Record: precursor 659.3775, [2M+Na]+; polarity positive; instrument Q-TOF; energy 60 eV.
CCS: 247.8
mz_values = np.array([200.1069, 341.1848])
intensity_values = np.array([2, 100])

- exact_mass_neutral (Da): 318.1943
- Formula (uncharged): C18H26N2O3
- What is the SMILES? COCC(NC(=O)N1CCc2cccc(OC)c2CC1)C1CC1
